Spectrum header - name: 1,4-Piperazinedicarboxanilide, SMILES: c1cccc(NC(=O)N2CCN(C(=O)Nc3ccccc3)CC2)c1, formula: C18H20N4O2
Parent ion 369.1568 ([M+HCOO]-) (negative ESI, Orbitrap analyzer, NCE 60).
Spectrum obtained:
Ion m/z,Relative intensity,label
204.1131,100,
118.0291,41,
92.0499,28,C6H6N-
41.9980,13,CNO-
44.9976,8,
81.0452,7,C4H5N2-
111.0557,5,
85.0765,4,C4H9N2-
